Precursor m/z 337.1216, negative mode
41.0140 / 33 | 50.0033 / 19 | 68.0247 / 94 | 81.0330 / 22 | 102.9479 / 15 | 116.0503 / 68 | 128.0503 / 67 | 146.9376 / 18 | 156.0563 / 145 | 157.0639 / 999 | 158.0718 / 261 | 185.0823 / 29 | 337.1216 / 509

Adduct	[M-H]-
Formula	C19H19ClN4
Smiles	Clc1cccc(C2(CNC(c3ccccc3)c3ncn[nH]3)CC2)c1
Instrument	Orbitrap ID-X, MSn scans merged into one pseudo-MS2
Collision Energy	NCE 20/40/45/60 merged
